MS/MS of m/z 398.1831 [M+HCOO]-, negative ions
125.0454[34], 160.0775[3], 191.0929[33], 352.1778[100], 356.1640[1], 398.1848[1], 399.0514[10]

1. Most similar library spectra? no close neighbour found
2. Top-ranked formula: C19H23N5O2
3. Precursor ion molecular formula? C20H24N5O4-
4. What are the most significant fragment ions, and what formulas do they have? 352.1778 C19H22N5O2-, 191.0929 C9H11N4O-, 125.0454 C4H5N4O-
5. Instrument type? Bruker timsTOF Pro 2
6. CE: 20 eV
7. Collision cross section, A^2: 199.7
